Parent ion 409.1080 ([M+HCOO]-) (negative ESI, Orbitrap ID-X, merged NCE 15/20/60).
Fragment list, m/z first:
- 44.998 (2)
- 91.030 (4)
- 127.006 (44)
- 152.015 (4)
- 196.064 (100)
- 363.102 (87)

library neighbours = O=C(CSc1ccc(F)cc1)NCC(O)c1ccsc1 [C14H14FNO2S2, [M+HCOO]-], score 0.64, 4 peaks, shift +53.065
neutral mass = 364.1102
formula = C17H18ClFN4O2
fragments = 363.102 C17H17ClFN4O2-; 196.064 C9H11ClN3-; 91.030 C5H3N2-
smiles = COc1ccc(NC(=O)N2CCN(c3ccncc3Cl)CC2)cc1F
